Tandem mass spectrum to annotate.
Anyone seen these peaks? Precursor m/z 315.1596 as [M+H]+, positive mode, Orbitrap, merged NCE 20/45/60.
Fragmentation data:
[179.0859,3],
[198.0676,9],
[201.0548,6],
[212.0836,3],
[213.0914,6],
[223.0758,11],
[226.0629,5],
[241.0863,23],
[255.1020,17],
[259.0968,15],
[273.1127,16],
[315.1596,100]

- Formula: C19H22O4
- State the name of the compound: Rutamarin alcohol
- Resolved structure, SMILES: c1c2c(cc3oc(=O)c(C(C)(C)C=C)cc13)OC(C(C)(C)O)C2
